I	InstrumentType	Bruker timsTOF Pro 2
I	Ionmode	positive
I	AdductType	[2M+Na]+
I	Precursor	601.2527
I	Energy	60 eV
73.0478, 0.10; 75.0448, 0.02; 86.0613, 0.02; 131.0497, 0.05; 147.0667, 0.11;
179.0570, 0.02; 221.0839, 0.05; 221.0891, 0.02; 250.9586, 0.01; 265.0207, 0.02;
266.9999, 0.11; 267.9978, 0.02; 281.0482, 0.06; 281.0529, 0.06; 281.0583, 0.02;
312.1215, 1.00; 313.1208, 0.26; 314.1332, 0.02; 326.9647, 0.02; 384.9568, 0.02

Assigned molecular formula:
C16H19NO4
What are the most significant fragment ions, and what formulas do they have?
312.1215 C16H19NNaO4+, 221.0839 C15H11NO+, 131.0497 C9H7O+
Give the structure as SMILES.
O=C(Cc1coc2ccccc12)N1CCOCC1CCO
